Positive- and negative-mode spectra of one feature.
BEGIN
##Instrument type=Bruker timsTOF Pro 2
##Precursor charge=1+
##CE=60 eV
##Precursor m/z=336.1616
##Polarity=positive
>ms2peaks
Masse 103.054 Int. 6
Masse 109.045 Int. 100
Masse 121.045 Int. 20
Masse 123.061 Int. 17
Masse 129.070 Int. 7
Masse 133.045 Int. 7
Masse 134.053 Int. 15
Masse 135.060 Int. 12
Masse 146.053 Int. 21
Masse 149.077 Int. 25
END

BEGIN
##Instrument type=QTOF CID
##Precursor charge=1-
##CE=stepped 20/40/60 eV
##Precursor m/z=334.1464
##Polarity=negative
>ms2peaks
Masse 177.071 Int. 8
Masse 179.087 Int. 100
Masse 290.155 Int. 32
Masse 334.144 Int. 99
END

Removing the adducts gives 335.1543 from 336.1616 as [M+H]+; 335.1537 from 334.1464 as [M-H]-.
1. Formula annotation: C18H22FNO4
2. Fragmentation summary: from the [M-H]- precursor, 290.155 C17H21FNO2-
3. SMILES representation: O=C(O)C1CCCN(C(=O)C2(c3cccc(F)c3)CCOCC2)C1
